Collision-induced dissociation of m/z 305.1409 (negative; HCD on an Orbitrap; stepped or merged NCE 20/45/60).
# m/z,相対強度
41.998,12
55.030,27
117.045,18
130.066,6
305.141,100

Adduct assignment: [M-H]-
Neutral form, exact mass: 306.1481
What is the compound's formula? C18H18N4O
Which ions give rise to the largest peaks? 41.998 CNO-
Inferred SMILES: c1ccccc1N(C)c1nc(=O)c(Cc2ccc(C)cc2)n[nH]1
